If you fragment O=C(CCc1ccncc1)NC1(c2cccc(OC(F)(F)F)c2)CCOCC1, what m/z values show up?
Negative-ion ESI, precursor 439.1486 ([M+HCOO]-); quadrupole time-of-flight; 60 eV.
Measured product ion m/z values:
- 78.035,2%
- 84.990,100%
- 104.050,3%
- 131.062,8%
- 142.066,3%
- 144.045,3%
- 144.081,6%
- 145.066,17%
- 156.083,3%
- 158.062,2%
- 202.086,4%
